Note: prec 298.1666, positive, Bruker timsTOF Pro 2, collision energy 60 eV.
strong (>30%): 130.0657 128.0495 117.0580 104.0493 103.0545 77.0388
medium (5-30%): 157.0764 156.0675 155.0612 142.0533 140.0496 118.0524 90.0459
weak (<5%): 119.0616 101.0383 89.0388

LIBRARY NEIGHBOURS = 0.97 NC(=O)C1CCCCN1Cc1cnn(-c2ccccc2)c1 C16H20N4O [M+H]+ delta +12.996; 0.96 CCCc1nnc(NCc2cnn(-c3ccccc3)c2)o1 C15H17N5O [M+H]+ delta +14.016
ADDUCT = [M+H]+
FORMULA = C16H19N5O
SMILES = CC(C)Cc1nnc(NCc2cnn(-c3ccccc3)c2)o1
